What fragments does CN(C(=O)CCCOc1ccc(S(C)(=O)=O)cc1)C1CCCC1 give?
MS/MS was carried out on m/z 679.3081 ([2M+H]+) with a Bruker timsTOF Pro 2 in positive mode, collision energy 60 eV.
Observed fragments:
100.0763 791 C5H10NO+
100.1127 111 C6H14N+
162.0665 40
168.1388 999 C10H18NO+
173.0277 41 C7H9O3S+
241.0499 66
272.0954 88 C12H18NO4S+
340.1580 287 C17H26NO4S+
CCS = 248.8
